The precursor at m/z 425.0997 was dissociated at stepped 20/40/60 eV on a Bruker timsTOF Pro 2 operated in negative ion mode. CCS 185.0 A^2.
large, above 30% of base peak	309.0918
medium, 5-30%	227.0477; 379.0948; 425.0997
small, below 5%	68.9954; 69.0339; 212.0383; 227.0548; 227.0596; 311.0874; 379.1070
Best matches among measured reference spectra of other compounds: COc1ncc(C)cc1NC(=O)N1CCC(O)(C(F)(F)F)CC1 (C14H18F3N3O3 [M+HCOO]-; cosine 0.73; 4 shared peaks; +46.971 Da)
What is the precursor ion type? [M+HCOO]-
Q: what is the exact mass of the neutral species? 380.1018
Elemental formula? C15H19F3N2O4S
What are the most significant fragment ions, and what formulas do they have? 379.0948 C15H18F3N2O4S-, 309.0918 C14H17N2O4S-, 69.0339 C4H5O-
Which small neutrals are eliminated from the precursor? CH2O2 (formic acid from the adduct) to 379.0948
Note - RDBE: 6
Which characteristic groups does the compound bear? amide; alcohol; sulfonamide; benzene ring; piperidine; trifluoromethyl
Give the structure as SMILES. CN(C)C(=O)c1cccc(S(=O)(=O)N2CCC(O)(C(F)(F)F)CC2)c1
